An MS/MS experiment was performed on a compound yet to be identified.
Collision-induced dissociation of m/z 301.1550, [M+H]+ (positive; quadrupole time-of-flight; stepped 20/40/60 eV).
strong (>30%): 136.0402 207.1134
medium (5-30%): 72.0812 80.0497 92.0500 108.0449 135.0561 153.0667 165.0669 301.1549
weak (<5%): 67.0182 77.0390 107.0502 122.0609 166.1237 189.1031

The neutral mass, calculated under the [M+H]+ assumption, is 301.1550 - 1.0073 = 300.1477 Da.
32 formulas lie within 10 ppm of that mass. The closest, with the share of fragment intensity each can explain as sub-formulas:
C17H20N2O3 +1.1 ppm, 100%
C11H21N6O2P +4.5 ppm, 100%
C10H17FN8O2 +6.2 ppm, 100%
Fragment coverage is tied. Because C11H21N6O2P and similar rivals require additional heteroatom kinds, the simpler C17H20N2O3 is chosen (+1.1 ppm; RDBE 9).
Working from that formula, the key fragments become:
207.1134 C11H15N2O2+, loss of C6H6O
153.0667 C7H9N2O2+, loss of C10H12O
136.0402 C7H6NO2+, loss of C10H15NO
135.0561 C7H7N2O+, loss of C10H14O2
108.0449 C6H6NO+, loss of C11H15NO2
92.0500 C6H6N+, loss of C11H15NO3
80.0497 C5H6N+, loss of C12H15NO3
Annotated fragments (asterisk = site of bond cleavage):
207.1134 *C(CC)CNC(=O)c1c[nH]c(C)cc1=O
153.0667 *NC(=O)c1c[nH]c(C)cc1=O
136.0402 *C(=O)c1c[nH]c(C)cc1=O
108.0449 *c1c[nH]c(C)cc1=O
Final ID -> CCC(CNC(=O)c1c[nH]c(C)cc1=O)Oc1ccccc1 | C17H20N2O3
